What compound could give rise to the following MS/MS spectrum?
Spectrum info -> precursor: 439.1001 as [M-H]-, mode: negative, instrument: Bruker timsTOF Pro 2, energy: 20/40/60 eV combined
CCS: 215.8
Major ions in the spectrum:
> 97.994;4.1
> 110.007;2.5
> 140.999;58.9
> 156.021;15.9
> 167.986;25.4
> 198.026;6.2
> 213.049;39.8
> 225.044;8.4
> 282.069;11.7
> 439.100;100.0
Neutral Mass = 440.1074
Precursor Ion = C22H20ClN4O2S-
Fragments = 225.044 C10H10ClN2O2-, 213.049 C12H9N2S-, 198.026 C11H6N2S-, 167.986 C7H3ClNO2-, 156.021 C7H7ClNO-
Formula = C22H21ClN4O2S
Rdbe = 14
Groups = amide; methoxy; tertiary amine; benzene ring; imidazole; thiazole; aryl chloride
Smiles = c1cn2c(CN(C)CC(=O)Nc3cc(Cl)ccc3OC)c(-c3ccccc3)nc2s1
